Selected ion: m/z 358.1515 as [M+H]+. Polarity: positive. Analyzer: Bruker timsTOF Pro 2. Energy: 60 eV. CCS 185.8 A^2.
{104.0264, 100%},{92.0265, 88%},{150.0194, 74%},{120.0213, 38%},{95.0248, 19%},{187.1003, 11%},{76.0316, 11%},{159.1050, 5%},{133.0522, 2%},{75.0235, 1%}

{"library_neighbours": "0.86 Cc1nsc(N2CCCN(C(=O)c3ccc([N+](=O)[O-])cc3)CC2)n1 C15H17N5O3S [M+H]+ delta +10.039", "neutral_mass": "357.1437", "candidate_formulas": "C17H19N5O4 (+1.5 ppm), C13H26F2N3O2PS (-2.6 ppm), C19H26Cl2FN (+4.5 ppm), C18H20FN5S (+5.3 ppm), C10H21F6N5S (+5.7 ppm); 65 CHNOPSFCl formulas within 10 ppm", "formula": "C17H19N5O4", "rdbe": "11", "smiles": "CNC(=O)c1ccn(C2CCCN(C(=O)c3ccc([N+](=O)[O-])cc3)C2)n1"}
